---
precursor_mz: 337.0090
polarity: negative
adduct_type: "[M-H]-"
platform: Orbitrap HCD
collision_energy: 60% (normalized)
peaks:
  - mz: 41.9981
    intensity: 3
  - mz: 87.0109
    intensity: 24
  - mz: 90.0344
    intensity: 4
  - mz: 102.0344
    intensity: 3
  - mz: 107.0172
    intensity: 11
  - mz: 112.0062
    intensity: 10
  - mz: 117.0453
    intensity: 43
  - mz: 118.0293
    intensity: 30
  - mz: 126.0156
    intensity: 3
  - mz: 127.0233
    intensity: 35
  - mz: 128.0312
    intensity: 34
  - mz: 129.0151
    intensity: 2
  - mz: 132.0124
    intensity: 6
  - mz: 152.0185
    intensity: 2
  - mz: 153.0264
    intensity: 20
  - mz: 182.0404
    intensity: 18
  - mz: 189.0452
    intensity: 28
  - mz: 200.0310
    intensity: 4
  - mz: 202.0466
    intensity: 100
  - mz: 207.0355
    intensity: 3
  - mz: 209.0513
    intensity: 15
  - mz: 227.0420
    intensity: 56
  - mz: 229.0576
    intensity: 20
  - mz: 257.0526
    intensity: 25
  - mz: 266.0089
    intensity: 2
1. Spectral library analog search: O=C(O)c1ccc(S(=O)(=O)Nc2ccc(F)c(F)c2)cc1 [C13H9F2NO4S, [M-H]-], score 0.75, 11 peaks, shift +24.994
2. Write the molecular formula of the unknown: C14H8F2N2O4S
3. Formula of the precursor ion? C14H7F2N2O4S-
4. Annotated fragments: 128.0312 C6H4F2N-; 126.0156 C6H2F2N-; 102.0344 C7H4N-
5. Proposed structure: c1(C#N)ccccc1S(=O)(=O)Nc1cc(F)c(F)cc1C(=O)O
